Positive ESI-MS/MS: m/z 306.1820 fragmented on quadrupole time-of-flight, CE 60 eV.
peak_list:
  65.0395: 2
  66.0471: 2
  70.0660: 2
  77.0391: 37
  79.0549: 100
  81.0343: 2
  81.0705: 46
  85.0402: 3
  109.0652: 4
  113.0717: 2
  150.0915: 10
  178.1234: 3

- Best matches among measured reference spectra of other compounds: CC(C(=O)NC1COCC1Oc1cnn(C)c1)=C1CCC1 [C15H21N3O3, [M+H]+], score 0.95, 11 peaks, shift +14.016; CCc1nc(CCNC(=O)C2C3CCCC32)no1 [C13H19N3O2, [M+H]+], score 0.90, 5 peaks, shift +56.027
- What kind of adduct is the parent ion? [M+H]+
- Neutral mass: 305.1739
- Candidate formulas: C16H23N3O3 (+2.6 ppm), C11H24ClN7O (+5.4 ppm), C16H23F4N (-6.4 ppm); 15 CHNOPSFCl formulas within 10 ppm
- Give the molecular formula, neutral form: C16H23N3O3
- Main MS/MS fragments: 150.0915 C9H12NO+; 109.0652 C7H9O+; 81.0705 C6H9+; 79.0549 C6H7+; 77.0391 C6H5+
- Can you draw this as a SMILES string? CCn1cc(OC2COCC2NC(=O)C(C)=C2CCC2)cn1
